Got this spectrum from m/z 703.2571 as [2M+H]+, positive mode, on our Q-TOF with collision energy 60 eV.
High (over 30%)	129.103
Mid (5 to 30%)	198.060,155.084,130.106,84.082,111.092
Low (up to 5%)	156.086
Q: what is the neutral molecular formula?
C16H21N3O4S
Identify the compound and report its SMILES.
CN1CCCC(NC(=O)NCC2CS(=O)(=O)c3ccccc32)C1=O
Name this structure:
3-[(1,1-dioxo-2,3-dihydro-1lambda6-benzothiophen-3-yl)methyl]-1-(1-methyl-2-oxopiperidin-3-yl)urea
